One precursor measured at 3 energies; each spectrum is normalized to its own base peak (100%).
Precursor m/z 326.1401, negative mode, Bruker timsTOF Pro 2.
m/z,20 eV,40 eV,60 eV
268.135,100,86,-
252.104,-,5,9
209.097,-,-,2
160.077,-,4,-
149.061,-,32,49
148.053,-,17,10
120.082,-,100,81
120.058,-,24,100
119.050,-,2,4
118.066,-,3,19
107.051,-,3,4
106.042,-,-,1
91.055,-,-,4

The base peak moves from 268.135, C17H18NO2-, at the lowest energy to 120.058, C8H8O-, at the highest.
Question: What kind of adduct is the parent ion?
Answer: [M-H]-
Question: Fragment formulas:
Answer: 268.135 C17H18NO2-, 149.061 C9H9O2-, 148.053 C9H8O2-, 120.082 C8H10N-, 120.058 C8H8O-, 118.066 C8H8N-
Question: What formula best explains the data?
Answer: C19H21NO4
Question: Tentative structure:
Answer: C(Oc1c(C)cc(C(=O)N(C)c2ccc(C)cc2)cc1C)C(=O)O
